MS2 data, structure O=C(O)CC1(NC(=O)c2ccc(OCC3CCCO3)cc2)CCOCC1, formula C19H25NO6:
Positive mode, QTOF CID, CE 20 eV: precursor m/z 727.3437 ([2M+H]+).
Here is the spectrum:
| m/z | rel. int. |
|---|---|
| 364.1752 | 100 |
| 206.0933 | 9 |
| 205.0853 | 5 |
| 205.0923 | 3 |
